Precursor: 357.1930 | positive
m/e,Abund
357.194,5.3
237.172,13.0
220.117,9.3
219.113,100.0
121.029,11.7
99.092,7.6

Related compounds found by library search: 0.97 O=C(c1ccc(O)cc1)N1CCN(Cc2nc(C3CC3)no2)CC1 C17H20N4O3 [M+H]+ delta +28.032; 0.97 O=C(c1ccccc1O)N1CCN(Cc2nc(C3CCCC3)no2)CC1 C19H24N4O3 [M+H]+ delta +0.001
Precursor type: [M+H]+
Top-ranked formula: C19H24N4O3
What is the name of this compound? 4-{4-[(3-cyclopentyl-1,2,4-oxadiazol-5-yl)methyl]piperazine-1-carbonyl}phenol
Tentative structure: C1CN(Cc2nc(C3CCCC3)no2)CCN1C(=O)c1ccc(O)cc1
Instrument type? Bruker timsTOF Pro 2
CE: 20 eV
Collision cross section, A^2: 194.9
